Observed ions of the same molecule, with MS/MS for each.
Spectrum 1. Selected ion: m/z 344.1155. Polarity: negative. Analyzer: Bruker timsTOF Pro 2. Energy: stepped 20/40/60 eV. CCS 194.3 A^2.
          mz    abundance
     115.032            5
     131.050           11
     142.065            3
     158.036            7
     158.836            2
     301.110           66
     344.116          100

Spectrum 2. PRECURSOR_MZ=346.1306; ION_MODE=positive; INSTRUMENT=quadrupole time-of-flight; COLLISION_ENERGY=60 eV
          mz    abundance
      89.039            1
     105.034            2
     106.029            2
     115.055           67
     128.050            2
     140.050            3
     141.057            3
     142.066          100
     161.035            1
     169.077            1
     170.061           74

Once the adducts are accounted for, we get 345.1228 from 344.1155 as [M-H]-, 345.1233 from 346.1306 as [M+H]+.
Formula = C19H15N5O2
Fragments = from the [M+H]+ precursor, 170.061 C11H8NO+, 142.066 C10H8N+, 141.057 C10H7N+, 140.050 C10H6N+
Smiles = Cc1ccc2cc(C(=O)Nc3ccc4[nH]nc(C(N)=O)c4c3)ccc2n1
